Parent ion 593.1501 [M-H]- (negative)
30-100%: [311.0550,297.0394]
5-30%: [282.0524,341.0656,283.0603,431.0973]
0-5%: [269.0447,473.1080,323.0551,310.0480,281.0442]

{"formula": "C27H30O15", "fragments": "311.0550 C17H11O6-, 297.0394 C16H9O6-, 282.0524 C16H10O5-", "np_class": "Shikimates and Phenylpropanoids > Flavonoids > Flavones", "smiles": "C(O)C1OC(c2c(OC3OC(CO)C(O)C(O)C3O)cc3oc(-c4ccc(O)cc4)cc(=O)c3c2O)C(O)C(O)C1O", "name": "Saponarin", "instrument": "Orbitrap ID-X", "collision_energy": "NCE 45"}
